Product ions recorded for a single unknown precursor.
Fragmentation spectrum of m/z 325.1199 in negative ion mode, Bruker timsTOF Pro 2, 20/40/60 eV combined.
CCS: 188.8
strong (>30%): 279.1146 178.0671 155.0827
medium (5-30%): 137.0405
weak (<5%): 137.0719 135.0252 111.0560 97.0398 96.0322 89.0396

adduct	[M+HCOO]-
neutral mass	280.1223
precursor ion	C15H18FN2O5-
fragments	279.1146 C14H16FN2O3-; 178.0671 C10H9FNO-; 137.0405 C8H6FO-
neutral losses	CH2O2 (formic acid from the adduct) to 279.1146
formula	C14H17FN2O3
rdbe	7
groups	alcohol, urea, benzene ring, furan, aryl fluoride
smiles	N(C(=O)NCC(C)O)C(C)c1cc2cccc(F)c2o1
